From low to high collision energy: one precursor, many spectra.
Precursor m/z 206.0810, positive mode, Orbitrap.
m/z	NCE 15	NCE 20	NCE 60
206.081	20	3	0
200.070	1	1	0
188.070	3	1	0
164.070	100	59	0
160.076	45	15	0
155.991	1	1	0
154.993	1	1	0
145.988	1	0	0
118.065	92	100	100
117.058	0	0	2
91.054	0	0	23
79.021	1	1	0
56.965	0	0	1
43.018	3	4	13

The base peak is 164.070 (C9H10NO2+) when the collision energy is low and 118.065 (C8H8N+) when it is high.
Question: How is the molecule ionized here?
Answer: [M+H]+
Question: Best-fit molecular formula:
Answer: C11H11NO3
Question: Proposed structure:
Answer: CC(=O)N1c2ccccc2CC1C(=O)O
